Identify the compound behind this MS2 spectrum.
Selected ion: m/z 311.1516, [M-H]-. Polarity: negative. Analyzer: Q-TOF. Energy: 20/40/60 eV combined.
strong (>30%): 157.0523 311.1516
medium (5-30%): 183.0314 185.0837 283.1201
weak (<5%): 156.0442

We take [M-H]-, so the intact neutral weighs 311.1516 + 1.0073 = 312.1589 Da.
31 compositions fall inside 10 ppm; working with C17H20N4O2 (+0.8 ppm; RDBE 10).
Reading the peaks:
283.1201 C15H15N4O2-, loss of ethylene (C2H4)
185.0837 C10H9N4-, loss of C7H10O2
183.0314 C9H3N4O-, loss of C8H16O
157.0523 C8H5N4-, loss of C9H14O2
Formula C17H20N4O2 - structure CCn1c(NC(=O)C2CCCOC2C)nc2cc(C#N)ccc21.
